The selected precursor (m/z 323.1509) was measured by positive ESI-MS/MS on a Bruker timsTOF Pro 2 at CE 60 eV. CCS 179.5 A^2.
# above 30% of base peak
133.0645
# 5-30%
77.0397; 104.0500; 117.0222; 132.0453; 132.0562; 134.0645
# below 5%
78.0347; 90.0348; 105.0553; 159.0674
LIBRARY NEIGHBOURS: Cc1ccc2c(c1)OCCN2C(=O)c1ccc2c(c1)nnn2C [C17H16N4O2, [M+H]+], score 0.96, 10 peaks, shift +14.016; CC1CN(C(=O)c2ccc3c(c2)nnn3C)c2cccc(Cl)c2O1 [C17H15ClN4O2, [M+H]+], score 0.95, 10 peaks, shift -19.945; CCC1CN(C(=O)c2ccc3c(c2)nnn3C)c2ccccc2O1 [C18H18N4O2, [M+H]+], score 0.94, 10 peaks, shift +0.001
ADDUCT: [M+H]+
FORMULA: C18H18N4O2
FRAGMENTS: 133.0645 C9H9O+, 132.0562 C7H6N3+, 132.0453 C8H6NO+, 104.0500 C7H6N+, 77.0397 C6H5+
DIAGNOSTIC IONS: 77.0397 = phenyl
SMILES: Cc1ccc2c(c1)OC(C)CN2C(=O)c1ccc2c(c1)nnn2C
